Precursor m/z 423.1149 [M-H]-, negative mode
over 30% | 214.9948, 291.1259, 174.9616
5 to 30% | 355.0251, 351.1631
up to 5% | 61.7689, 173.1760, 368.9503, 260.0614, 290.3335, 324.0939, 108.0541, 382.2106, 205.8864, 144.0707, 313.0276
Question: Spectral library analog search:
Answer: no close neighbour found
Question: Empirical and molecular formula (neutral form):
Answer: C20H25ClN2O4S
Question: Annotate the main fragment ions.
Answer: 214.9948 C9H8ClO2S-; 174.9616 C6H4ClO2S-
Question: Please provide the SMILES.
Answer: O=C1CC(NC(=O)C2(S(=O)(=O)c3ccc(Cl)cc3)CC2)CN1C1CCCCC1
Question: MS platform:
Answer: Bruker timsTOF Pro 2
Question: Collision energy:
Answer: 20 eV
Question: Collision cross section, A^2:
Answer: 203.2
